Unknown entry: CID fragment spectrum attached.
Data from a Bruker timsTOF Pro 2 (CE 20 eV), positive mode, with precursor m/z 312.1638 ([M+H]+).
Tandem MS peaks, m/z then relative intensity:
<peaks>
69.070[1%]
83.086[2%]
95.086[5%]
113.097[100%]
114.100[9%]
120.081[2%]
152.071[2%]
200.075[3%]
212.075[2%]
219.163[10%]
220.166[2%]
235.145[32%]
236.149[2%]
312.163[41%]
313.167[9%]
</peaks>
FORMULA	C16H25NO3S
GROUPS	aniline nitrogen; benzene ring
NAME	4-(ethanesulfonyl)-N-methyl-N-[2-(oxan-4-yl)ethyl]aniline
SMILES	CCS(=O)(=O)c1ccc(N(C)CCC2CCOCC2)cc1
